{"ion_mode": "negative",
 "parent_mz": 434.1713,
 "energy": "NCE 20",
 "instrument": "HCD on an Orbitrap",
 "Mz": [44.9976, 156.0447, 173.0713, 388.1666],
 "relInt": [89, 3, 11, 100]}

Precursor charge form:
[M+HCOO]-
Write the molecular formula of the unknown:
C23H23N3O3
Which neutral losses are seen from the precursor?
CH2O2 (formic acid from the adduct) to 388.1666
Structure, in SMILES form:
O=C1COCC(CC2CN(C(=O)Cn3ccc4ccccc43)c3ccccc32)N1
